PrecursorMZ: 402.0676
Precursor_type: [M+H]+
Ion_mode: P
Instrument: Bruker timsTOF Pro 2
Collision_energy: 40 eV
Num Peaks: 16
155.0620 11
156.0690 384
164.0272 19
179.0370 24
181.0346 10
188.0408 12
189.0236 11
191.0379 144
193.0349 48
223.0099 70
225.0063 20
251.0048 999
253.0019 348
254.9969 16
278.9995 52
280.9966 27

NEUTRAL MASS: 401.0601
FORMULA: C19H16ClN3O3S
SMILES: c1cn(-c2cccc(Cl)c2)c(=O)c(SCC(=O)Nc2cccc(OC)c2)n1
